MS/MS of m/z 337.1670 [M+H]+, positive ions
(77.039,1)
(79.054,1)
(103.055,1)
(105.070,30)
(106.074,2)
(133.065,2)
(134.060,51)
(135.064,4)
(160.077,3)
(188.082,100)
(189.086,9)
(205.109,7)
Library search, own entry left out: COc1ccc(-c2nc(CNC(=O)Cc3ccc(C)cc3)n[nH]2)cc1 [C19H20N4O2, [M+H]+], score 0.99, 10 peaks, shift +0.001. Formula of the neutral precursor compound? C19H20N4O2. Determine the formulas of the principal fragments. 188.082 C10H10N3O+; 134.060 C8H8NO+; 105.070 C8H9+. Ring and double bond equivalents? 12. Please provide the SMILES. COc1ccc(-c2nc(CNC(=O)Cc3ccccc3C)n[nH]2)cc1. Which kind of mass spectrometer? Bruker timsTOF Pro 2. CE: 40 eV. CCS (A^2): 186.8.
